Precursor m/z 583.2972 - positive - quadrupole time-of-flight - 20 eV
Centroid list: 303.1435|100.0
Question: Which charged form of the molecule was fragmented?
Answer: [2M+Na]+
Question: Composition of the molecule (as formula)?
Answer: C13H20N4O3
